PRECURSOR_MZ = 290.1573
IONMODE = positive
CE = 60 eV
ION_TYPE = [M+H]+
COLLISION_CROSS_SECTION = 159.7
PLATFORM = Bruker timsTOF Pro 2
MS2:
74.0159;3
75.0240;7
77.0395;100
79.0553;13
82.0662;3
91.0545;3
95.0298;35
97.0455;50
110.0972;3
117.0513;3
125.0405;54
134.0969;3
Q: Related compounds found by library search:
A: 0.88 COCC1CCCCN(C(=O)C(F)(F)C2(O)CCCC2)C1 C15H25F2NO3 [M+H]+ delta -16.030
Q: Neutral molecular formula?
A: C14H21F2NO3
Q: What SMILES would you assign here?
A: O=C(N1CCC2OCCC2C1)C(F)(F)C1(O)CCCC1
